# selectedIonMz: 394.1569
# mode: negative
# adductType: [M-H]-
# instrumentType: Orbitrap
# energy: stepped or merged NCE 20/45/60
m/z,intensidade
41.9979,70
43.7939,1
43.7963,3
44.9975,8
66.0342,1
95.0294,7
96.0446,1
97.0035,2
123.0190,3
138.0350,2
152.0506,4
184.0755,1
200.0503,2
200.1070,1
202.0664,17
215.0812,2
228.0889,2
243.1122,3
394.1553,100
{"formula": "C22H22FN3O3", "precursor_ion": "C22H21FN3O3-", "fragments": "95.0294 C6H4F-; 41.9979 CNO-", "rdbe": "13", "smiles": "Cc1ccc(CN2C(=O)NC3(CCCN(C(=O)c4cccc(F)c4)C3)C2=O)cc1"}
